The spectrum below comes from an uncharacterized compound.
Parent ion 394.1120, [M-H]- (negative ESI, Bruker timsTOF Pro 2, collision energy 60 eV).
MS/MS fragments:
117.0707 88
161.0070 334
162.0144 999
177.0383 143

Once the [M-H]- adduct is accounted for, M = 394.1120 + 1.0073 = 395.1193 Da.
Elemental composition C22H21NO4S (+0.4 ppm, RDBE 13), picked from 144 formulas within 10 ppm.
Identify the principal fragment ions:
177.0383 C10H9OS-, loss of C12H11NO3
162.0144 C9H6OS-, loss of C13H14NO3
161.0070 C9H5OS-, loss of C13H15NO3
117.0707 C9H9-, loss of C13H11NO4S
The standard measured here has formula C22H21NO4S and structure COc1ccc2sc(C(=O)N3CC(C(=O)O)C(c4ccccc4)C3)c(C)c2c1.
